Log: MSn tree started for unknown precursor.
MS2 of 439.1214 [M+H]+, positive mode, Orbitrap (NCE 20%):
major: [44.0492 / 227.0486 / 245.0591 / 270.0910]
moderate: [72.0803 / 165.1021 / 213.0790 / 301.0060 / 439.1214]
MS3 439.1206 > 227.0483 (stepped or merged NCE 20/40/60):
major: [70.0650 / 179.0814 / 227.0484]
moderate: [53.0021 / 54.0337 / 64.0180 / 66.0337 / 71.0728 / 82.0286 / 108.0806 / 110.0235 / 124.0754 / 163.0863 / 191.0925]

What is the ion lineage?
C19H24ClN4O4S+ -(C10H13ClN2O)-> C9H11N2O3S+
Formula	C19H23ClN4O4S
Name	N-(5-CHLORO-2-METHYLPHENYL)-2-[N-METHYL5-(PYRROLIDINE-1-CARBONYL)-1H-PYRROLE-3-SULFONAMIDO]ACETAMIDE
Smiles	Cc1ccc(Cl)cc1NC(=O)CN(C)S(=O)(=O)c1c[nH]c(C(=O)N2CCCC2)c1
